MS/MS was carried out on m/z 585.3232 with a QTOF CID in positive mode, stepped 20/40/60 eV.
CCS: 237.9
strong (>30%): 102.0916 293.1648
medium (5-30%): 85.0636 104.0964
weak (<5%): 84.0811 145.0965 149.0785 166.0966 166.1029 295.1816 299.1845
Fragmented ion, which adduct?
[2M+H]+
Which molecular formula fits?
C16H21FN2O2
Exam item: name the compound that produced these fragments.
3-{[1-(3-fluorophenyl)cyclopropyl]methyl}-1-(oxan-3-yl)urea
Structure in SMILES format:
O=C(NCC1(c2cccc(F)c2)CC1)NC1CCCOC1
